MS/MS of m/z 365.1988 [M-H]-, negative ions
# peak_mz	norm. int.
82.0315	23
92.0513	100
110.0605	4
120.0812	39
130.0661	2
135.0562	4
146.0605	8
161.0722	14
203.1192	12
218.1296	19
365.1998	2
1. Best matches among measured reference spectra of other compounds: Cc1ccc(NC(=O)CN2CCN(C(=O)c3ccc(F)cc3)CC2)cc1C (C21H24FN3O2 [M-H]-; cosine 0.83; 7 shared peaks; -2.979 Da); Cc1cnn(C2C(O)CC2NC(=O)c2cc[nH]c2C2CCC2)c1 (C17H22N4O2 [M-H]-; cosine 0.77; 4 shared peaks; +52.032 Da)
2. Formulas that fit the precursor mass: C14H26N10S (-0.5 ppm), C21H26N4O2 (+1.4 ppm), C16H27ClN8 (+3.7 ppm); 42 CHNOPSFCl formulas within 10 ppm
3. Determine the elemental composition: C21H26N4O2
4. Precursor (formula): C21H25N4O2-
5. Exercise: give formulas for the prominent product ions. 218.1296 C12H16N3O-; 203.1192 C12H15N2O-; 161.0722 C9H9N2O-; 146.0605 C9H8NO-; 135.0562 C7H7N2O-; 120.0812 C8H10N-; 92.0513 C6H6N-; 82.0315 C4H4NO-
6. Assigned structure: Cc1ccc(C(=O)N2CCN(CC(=O)Nc3c(C)cccc3C)CC2)cn1
7. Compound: N-(2,6-dimethylphenyl)-2-[4-(6-methylpyridine-3-carbonyl)piperazin-1-yl]acetamide
8. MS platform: Bruker timsTOF Pro 2
9. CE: 40 eV
10. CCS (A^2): 198.2
